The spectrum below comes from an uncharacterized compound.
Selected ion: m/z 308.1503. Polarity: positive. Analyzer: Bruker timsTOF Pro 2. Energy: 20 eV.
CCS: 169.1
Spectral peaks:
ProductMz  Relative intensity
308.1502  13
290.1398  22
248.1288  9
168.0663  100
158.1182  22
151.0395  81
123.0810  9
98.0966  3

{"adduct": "[M+H]+", "formula": "C16H21NO5", "smiles": "COc1cccc(C(=O)NC2(CC(=O)O)CCCCC2)c1O"}
